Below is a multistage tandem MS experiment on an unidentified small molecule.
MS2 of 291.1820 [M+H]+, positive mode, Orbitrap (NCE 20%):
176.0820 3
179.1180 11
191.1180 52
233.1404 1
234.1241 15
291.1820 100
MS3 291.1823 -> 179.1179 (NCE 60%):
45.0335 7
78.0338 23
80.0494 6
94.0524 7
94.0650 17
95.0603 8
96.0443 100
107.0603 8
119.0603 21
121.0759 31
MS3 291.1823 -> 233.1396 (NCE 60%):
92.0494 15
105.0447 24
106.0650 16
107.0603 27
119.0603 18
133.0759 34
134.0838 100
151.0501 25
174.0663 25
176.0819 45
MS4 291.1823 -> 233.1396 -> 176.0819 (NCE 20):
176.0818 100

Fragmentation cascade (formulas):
C15H23N4O2+ -(C5H8N2O)-> C10H15N2O+
C15H23N4O2+ -(C3H6O)-> C12H17N4O+ -(C3H7N)-> C9H10N3O+
1. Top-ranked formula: C15H22N4O2
2. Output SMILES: CC1CN(c2ccc(CNC(=O)NC3CC3)cn2)CCO1
